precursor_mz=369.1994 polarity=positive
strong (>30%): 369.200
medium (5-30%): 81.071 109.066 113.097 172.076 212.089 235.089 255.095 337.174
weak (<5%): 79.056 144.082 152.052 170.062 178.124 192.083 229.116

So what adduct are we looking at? [M+H]+. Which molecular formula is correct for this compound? C19H26F2N2O3. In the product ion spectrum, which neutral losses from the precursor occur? CH4O (methanol) to 337.174. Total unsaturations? 7. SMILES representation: COC1(C(=O)NC2CCN(c3ccccc3OC(F)F)C2)CCCCC1. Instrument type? Bruker timsTOF Pro 2. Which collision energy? 20/40/60 eV combined.
